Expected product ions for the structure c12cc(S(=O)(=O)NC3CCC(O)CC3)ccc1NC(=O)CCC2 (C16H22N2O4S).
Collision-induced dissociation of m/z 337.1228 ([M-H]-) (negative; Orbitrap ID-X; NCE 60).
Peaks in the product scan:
Tall, 30-100%: [63.9620 [O2S-],64.9698 [HO2S-],160.0763 [C10H10NO-],175.0872,201.1029,239.0491 [C10H11N2O3S-]]
Medium, 5-30%: [112.0764 [C6H10NO-],118.0658 [C8H8N-],159.0685 [C10H9NO-],162.0556,174.0789,174.0923,176.0711,178.0539 [C6H12NO3S-],199.0874,224.0384 [C10H10NO3S-],265.0649 [C12H13N2O3S-],337.1230 [C16H21N2O4S-]]
Short, 0-5%: [79.9808 [H2NO2S-],119.0611]
